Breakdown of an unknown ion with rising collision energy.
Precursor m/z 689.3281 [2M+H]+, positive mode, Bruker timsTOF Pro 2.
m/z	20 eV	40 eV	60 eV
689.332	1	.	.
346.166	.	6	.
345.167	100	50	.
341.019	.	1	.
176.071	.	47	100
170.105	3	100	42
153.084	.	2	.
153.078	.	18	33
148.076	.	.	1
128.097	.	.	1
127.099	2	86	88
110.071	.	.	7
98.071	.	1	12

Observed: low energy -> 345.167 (C16H21N6O3+) base peak; high energy -> 176.071 (C10H10NO2+) base peak.
1. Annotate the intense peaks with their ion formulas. 345.167 C16H21N6O3+, 176.071 C10H10NO2+, 170.105 C6H12N5O+, 153.078 C6H9N4O+, 127.099 C5H11N4+, 98.071 C4H8N3+
2. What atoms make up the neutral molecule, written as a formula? C16H20N6O3
3. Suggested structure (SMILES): CCn1cnnc1CNC(=O)NC(C)c1ccc2c(c1)NC(=O)CO2
